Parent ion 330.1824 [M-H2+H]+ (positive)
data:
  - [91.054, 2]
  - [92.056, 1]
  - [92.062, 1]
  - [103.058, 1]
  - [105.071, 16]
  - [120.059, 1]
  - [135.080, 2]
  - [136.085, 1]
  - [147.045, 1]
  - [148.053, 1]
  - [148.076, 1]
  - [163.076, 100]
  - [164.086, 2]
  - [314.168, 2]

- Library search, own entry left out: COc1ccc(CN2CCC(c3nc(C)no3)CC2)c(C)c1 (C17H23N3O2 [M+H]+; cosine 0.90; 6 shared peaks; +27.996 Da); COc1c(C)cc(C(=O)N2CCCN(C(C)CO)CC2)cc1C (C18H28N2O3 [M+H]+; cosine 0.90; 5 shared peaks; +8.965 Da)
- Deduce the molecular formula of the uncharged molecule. C18H25N3O3
- Output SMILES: COc1c(C)cc(C(=O)N2CCC(N3CCNC3=O)CC2)cc1C
- Which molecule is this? 1-[1-(4-methoxy-3,5-dimethylbenzoyl)piperidin-4-yl]imidazolidin-2-one
- Which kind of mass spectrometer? Bruker timsTOF Pro 2
- Which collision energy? 40 eV
- Collision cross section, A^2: 178.2
